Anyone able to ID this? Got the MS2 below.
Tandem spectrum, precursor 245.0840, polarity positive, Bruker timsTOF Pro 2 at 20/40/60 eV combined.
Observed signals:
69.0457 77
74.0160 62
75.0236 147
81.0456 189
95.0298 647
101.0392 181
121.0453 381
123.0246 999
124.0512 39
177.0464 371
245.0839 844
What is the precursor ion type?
[M+H]+
Deduce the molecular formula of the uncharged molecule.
C12H9FN4O
Functional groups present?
benzene ring; imidazole; aryl fluoride
What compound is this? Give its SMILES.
Fc1cccc(-c2nnc(Cn3ccnc3)o2)c1
